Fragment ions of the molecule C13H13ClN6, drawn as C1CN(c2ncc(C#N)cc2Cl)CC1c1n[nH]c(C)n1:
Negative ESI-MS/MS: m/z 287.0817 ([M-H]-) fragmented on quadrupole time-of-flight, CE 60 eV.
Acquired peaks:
89.015	10	C5HN2-
91.030	4	C5H3N2-
95.049	10	C4H5N3-
96.057	4	C4H6N3-
106.041	2	C5H4N3-
115.030	3	C7H3N2-
116.026	29	C6H2N3-
117.047	6	C7H5N2-
118.041	3	C6H4N3-
120.045	2	C5H4N4-
120.057	5	C6H6N3-
121.065	26	C6H7N3-
122.073	100	C6H8N3-
142.041	4	C8H4N3-
152.002	5	C6H3ClN3-
166.041	3
167.036	3
180.045	2	C9H9ClN2-
CCS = 170.5
